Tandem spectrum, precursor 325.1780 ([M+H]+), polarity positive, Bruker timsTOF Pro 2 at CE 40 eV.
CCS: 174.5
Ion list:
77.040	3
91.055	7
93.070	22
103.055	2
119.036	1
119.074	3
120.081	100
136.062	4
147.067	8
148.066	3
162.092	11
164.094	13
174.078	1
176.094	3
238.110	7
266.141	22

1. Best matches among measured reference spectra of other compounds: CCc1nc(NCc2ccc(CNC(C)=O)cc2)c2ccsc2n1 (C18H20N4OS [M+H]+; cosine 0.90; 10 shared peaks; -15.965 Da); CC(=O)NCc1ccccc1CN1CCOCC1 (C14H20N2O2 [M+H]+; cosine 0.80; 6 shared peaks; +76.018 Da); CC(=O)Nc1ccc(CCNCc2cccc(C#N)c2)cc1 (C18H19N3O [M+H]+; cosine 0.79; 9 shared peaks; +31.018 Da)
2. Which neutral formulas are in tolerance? C17H20N6O (+2.7 ppm), C11H22F2N6O3 (-4.4 ppm), C22H22F2 (+5.4 ppm), C16H24N2O5 (+6.8 ppm); 35 CHNOPSFCl formulas within 10 ppm
3. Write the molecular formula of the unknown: C17H20N6O
4. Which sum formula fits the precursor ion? C17H21N6O+
5. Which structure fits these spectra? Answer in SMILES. CCn1cnc2c(NCc3ccc(CNC(C)=O)cc3)ncnc21
